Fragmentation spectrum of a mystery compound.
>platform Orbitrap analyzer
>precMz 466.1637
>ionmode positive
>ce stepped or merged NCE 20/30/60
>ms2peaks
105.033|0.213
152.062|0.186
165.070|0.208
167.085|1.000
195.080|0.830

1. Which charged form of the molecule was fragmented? [M+H]+
2. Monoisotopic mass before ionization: 465.1576
3. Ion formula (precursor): C29H24NO5+
4. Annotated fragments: 195.080 C14H11O+, 167.085 C13H11+, 165.070 C13H9+, 105.033 C7H5O+
5. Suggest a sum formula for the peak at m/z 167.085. C13H11+
6. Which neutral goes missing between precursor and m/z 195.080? C15H13NO4
7. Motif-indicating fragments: 105.033 = benzoyl
8. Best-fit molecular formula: C29H23NO5
9. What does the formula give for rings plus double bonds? 19
10. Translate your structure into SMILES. O=C(OC(C(=O)c1ccccc1)c1ccccc1)c1cccc(N2C(=O)C3CC=CCC3C2=O)c1
11. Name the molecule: 2-oxo-1,2-diphenylethyl 3-(1,3-dioxo-1,3,3a,4,7,7a-hexahydro-2H-isoindol-2-yl)benzoate
